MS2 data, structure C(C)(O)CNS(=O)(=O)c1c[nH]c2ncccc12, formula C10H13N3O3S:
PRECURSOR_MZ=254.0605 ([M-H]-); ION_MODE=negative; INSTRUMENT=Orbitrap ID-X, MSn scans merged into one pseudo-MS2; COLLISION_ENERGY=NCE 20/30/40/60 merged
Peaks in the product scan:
tall [>30%]:
117.0453 [C7H5N2-] / 254.0600 [C10H12N3O3S-]
medium [5-30%]:
63.9622 [O2S-] / 64.9699 [HO2S-] / 91.9807 [CH2NO2S-] / 136.0067 [C3H6NO3S-]
short [<5%]:
116.0374 [C7H4N2-] / 132.0322
